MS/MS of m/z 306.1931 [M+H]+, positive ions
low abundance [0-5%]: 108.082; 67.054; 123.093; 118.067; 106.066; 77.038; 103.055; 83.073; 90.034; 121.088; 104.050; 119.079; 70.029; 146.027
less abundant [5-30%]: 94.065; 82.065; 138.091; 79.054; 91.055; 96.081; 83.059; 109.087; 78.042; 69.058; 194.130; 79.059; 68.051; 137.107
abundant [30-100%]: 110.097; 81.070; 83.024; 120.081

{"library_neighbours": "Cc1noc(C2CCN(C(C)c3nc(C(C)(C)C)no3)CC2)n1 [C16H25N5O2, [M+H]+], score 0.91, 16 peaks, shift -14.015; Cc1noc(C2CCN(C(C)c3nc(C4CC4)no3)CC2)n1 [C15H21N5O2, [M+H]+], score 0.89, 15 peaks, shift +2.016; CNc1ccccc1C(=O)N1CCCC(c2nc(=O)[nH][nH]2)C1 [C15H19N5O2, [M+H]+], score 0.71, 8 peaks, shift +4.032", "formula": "C15H23N5O2", "fragments": "138.091 C8H12NO+, 110.097 C7H12N+, 96.081 C6H10N+, 91.055 C7H7+, 83.024 C3H3N2O+, 82.065 C5H8N+, 81.070 C6H9+, 79.054 C6H7+", "smiles": "Cc1noc(C2CCN(C(C)c3nc(C(C)C)no3)CC2)n1", "instrument": "Bruker timsTOF Pro 2", "collision_energy": "60 eV", "ccs": "177.7"}
